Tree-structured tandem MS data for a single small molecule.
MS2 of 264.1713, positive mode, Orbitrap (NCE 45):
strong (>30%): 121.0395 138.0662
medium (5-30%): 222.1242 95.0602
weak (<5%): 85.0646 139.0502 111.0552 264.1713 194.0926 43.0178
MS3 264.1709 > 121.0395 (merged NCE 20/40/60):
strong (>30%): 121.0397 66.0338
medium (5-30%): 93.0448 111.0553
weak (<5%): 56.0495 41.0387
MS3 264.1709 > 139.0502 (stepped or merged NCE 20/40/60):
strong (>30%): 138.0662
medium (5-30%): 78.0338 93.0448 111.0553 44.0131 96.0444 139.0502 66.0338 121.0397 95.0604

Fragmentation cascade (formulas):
C14H22N3O2+ -(C8H17NO)-> C6H5N2O+
adduct	[M+H]+
formula	C14H21N3O2
smiles	C1(C)(NC(=O)c2ccc(NC(C)C)nc2)CCOC1
